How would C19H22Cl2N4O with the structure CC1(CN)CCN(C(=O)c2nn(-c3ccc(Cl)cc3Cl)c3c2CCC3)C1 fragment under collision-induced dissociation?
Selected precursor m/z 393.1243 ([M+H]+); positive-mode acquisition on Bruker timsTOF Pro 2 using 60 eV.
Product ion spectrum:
144.9610,6;171.9724,7;181.0764,4;184.9801,98;201.0350,4;202.0362,11;209.0717,4;215.0374,5;216.0446,11;222.9833,12;224.0033,7;243.0326,7;244.0399,4;251.0142,16;276.9928,5;279.0094,100
Ion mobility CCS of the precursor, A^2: 194.8
